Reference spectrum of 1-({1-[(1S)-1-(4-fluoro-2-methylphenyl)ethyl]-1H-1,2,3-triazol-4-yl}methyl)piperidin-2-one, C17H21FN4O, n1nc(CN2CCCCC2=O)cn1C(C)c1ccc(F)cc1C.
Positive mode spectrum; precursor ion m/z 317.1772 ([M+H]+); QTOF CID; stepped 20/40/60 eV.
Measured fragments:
strong (>30%): 115.055 [C9H7+] 137.077 [C9H10F+] 181.109 [C8H13N4O+]
medium (5-30%): 91.055 [C7H7+] 100.076 [C5H10NO+] 109.045 [C7H6F+] 117.070 [C9H9+] 125.108 135.061 [C9H8F+] 136.076 153.103
weak (<5%): 82.066 [C5H8N+] 122.053 [C8H7F+]
CCS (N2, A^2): 177.7
